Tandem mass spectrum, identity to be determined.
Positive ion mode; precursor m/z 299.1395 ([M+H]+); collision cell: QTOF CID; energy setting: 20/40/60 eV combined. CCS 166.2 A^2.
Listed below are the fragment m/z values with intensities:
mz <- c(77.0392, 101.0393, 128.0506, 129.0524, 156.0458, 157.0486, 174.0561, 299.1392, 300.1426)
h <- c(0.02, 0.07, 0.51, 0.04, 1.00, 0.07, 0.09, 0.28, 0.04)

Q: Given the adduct [M+H]+, what is the neutral mass? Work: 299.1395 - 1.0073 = 298.1322 Da.
34 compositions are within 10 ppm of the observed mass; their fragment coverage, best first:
C8H20FN6O3P +1.2 ppm, 93%
C17H18N2O3 +1.6 ppm, 92%
C8H23N6O2PS -6.2 ppm, 89%
C9H20ClFN6O2 +0.6 ppm, 59%
C9H22N4O5S +3.8 ppm, 59%
Tied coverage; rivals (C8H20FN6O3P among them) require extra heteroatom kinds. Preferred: C17H18N2O3, +1.6 ppm, RDBE 10.
Top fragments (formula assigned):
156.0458 C10H6NO+, loss of C7H13NO2
128.0506 C9H6N+, loss of C8H13NO3
Substructures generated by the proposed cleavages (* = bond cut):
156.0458 *C(=O)c1cccc2cccnc12
128.0506 *c1cccc2cccnc12
The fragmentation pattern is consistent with CC1CCC(C(=O)O)CN1C(=O)c1cccc2cccnc12, formula C17H18N2O3.
